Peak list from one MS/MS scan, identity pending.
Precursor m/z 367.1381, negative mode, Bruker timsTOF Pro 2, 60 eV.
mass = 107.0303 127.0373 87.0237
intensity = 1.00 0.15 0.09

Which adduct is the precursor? [M-H]-. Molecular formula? C20H18F2N4O. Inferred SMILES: Cc1cc(F)c(C(=O)Nc2ccc(-c3nnc4n3CCCC4)cc2)c(F)c1. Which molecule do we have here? 2,6-difluoro-4-methyl-N-(4-{5H,6H,7H,8H-[1,2,4]triazolo[4,3-a]pyridin-3-yl}phenyl)benzamide.
